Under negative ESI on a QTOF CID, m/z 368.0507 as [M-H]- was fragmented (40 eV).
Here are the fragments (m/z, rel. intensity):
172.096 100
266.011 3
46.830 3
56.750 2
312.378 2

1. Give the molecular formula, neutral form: C16H20BrNO4
2. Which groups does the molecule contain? carboxylic acid; amide; benzene ring; aryl bromide
3. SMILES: O=C(O)CCN(C(=O)Cc1cccc(Br)c1)C1CCOCC1
